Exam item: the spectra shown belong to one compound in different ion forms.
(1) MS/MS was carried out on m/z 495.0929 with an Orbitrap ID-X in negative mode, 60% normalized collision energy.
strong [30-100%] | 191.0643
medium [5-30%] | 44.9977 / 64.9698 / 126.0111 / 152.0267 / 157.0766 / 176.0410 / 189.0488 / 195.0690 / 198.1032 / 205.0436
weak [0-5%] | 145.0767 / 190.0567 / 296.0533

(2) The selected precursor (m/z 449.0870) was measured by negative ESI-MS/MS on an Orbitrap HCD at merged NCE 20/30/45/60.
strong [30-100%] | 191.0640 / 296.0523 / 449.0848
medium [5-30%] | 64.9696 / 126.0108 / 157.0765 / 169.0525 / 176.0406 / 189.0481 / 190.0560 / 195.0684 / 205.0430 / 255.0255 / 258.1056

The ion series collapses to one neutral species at 450.0947 from 495.0929 as [M+HCOO]-; 450.0943 from 449.0870 as [M-H]-.
Question: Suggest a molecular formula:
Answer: C20H23ClN4O2S2
Question: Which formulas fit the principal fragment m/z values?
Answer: from the [M-H]- precursor, 176.0406 C9H8N2S-, 126.0108 C6H5ClN-, 64.9696 HO2S-
Question: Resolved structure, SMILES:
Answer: Cc1cc(-c2c(C)sc(C)c2S(=O)(=O)N2CCN(c3cccc(Cl)c3)CC2)n[nH]1
Question: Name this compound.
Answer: 1-(3-CHLOROPHENYL)-4-{[2,5-DIMETHYL-4-(3-METHYL-1H-PYRAZOL-5-YL)THIOPHEN-3-YL]SULFONYL}PIPERAZINE
